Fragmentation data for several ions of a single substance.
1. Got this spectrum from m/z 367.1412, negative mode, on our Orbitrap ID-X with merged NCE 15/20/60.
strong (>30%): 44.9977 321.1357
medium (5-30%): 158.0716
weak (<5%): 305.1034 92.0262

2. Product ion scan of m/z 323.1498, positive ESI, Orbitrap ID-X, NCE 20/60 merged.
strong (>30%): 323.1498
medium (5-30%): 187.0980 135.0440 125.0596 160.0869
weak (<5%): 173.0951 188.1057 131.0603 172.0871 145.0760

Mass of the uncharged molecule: 322.1430 from 367.1412 as [M+HCOO]-; 322.1425 from 323.1498 as [M+H]+.
Top-ranked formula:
C18H18N4O2
Major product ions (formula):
from the [M+HCOO]- precursor, 321.1357 C18H17N4O2-, 158.0716 C9H8N3-
Assigned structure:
COc1cccc(C(=O)NCc2ccnc(-c3cnn(C)c3)c2)c1
